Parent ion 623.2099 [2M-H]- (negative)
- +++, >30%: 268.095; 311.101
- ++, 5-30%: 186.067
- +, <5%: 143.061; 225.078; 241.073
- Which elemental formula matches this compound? C13H12N8O2
- What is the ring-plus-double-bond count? 12
- Give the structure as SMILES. O=C(NCc1nnn[nH]1)c1cc(C(N)=O)n(-c2ccccc2)n1
- Instrument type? Bruker timsTOF Pro 2
- Which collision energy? 20/40/60 eV combined
- Collision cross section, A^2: 242.3
